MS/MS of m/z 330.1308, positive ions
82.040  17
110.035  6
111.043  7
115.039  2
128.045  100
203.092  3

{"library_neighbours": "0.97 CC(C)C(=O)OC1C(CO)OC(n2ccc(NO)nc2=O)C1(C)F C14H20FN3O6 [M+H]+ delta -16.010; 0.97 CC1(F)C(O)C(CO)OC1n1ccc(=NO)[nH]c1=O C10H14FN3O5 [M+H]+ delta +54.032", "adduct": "[M+H]+", "candidate_formulas": "C8H21Cl2N9O (-3.3 ppm), C9H15F4N7O2 (+3.6 ppm), C13H19N3O7 (+3.7 ppm), C11H16FN7O4 (-3.8 ppm); 28 CHNOPSFCl formulas within 5 ppm", "formula": "C13H19N3O7", "fragments": "203.092 C9H15O5+, 128.045 C4H6N3O2+, 111.043 C4H5N3O+, 110.035 C4H4N3O+, 82.040 C3H4N3+", "class": "Pyrimidine nucleosides", "smiles": "CC(C)C(=O)OCC1OC(n2ccc(NO)nc2=O)C(O)C1O", "instrument": "Orbitrap ID-X", "collision_energy": "NCE 15/20/60 merged"}
